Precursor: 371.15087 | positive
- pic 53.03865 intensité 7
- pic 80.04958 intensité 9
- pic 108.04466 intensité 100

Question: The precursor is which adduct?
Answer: [M+H]+
Question: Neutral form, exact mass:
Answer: 370.1441
Question: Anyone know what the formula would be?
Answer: C19H19FN4O3
Question: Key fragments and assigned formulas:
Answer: 108.04466 C6H6NO+, 80.04958 C5H6N+, 53.03865 C4H5+
Question: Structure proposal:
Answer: Cn1cccc1C(=O)N1CCC(n2c(=O)[nH]c3ccc(F)cc3c2=O)CC1
Question: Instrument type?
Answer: Orbitrap ID-X
Question: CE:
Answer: NCE 60%
